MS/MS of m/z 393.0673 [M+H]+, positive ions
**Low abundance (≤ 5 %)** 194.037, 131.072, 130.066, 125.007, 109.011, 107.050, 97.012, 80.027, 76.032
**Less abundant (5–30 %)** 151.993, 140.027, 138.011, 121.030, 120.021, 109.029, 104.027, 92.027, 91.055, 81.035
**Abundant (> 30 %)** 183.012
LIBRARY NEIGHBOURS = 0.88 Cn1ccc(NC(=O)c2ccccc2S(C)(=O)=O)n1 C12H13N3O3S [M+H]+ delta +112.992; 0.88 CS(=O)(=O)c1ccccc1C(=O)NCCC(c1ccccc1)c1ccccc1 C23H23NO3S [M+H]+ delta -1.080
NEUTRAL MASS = 392.0598
CANDIDATE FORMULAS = C18H17ClN2O4S (+0.7 ppm), C17H15ClFN4O2P (-1.3 ppm), C20H13F4O2P (+2.8 ppm); 223 CHNOPSFCl formulas within 10 ppm
FORMULA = C18H17ClN2O4S
PRECURSOR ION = C18H18ClN2O4S+
SMILES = CS(=O)(=O)c1ccccc1C(=O)NC1CCN(c2ccccc2Cl)C1=O
INSTRUMENT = Bruker timsTOF Pro 2
COLLISION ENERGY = 60 eV
CCS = 267.9
